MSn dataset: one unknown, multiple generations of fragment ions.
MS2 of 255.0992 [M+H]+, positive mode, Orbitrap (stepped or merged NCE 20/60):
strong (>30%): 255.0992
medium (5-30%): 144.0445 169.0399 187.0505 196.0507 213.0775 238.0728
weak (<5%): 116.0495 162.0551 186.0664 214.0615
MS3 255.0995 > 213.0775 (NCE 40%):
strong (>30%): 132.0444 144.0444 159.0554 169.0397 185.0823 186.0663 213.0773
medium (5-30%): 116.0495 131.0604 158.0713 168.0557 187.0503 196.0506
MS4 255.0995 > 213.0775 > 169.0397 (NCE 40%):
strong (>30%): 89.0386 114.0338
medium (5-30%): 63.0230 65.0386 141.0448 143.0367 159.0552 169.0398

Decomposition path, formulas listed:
C12H11N6O+ -(CH2N2)-> C11H9N4O+ -(CH4N2)-> C10H5N2O+
Which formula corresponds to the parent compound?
C12H10N6O
Assigned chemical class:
Organoheterocyclic compounds > Pteridines and derivatives
Compound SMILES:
Nc1nc(N)c2nc(-c3cccc(O)c3)cnc2n1
